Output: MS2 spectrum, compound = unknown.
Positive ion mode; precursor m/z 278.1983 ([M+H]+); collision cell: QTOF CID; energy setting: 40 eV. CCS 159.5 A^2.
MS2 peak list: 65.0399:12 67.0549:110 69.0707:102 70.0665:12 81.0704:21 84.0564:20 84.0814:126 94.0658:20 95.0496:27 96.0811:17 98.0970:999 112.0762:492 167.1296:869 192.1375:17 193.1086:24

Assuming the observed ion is [M+H]+, M is 278.1983 - 1.0073 = 277.1910 Da.
Exam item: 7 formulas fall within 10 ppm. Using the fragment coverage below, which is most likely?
C11H24FN5O2 -1.4 ppm, 68%
C14H23N5O +2.8 ppm, 100%
C12H28N3O2P -3.2 ppm, 97%
Taking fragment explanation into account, C14H23N5O ranks highest (+2.8 ppm; RDBE 6).
Main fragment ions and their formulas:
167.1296 C8H15N4+, loss of C6H9NO
112.0762 C6H10NO+, loss of C8H14N4
98.0970 C6H12N+, loss of C8H12N4O
84.0814 C5H10N+, loss of C9H14N4O; tetrahydropyridinium (piperidine type)
69.0707 C5H9+, loss of C9H15N5O
67.0549 C5H7+, loss of C9H17N5O
Annotated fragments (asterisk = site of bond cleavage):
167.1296 *N1CCCC(Cn2cncn2)C1
112.0762 *C(=O)C1CCC(N)C1
98.0970 *CC1CCCN(*)C1
84.0814 *C1CCC(N)C1
Verdict: NC1CCC(C(=O)N2CCCC(Cn3cncn3)C2)C1 (formula C14H23N5O).
